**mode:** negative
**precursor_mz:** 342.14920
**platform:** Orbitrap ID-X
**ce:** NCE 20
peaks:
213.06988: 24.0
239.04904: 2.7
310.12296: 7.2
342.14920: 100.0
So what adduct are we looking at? [M-H]-. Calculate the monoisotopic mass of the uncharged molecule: 343.1566. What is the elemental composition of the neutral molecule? C15H25N3O4S. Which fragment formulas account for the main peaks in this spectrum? 310.12296 C14H20N3O3S-, 213.06988 C9H13N2O2S-. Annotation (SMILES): COCCCN(C)C(=O)Nc1ccc(S(=O)(=O)N(C)C)c(C)c1.
